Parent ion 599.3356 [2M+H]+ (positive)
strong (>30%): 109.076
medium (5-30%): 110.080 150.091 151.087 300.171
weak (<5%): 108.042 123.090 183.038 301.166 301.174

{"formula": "C17H21N3O2", "groups": "amide, benzene ring, pyrazole", "smiles": "Cc1c(CCC(=O)N2c3ccccc3OCC2C)cnn1C", "name": "3-(1,5-dimethyl-1H-pyrazol-4-yl)-1-(3-methyl-3,4-dihydro-2H-1,4-benzoxazin-4-yl)propan-1-one", "instrument": "Bruker timsTOF Pro 2", "collision_energy": "60 eV", "ccs": "236.7"}
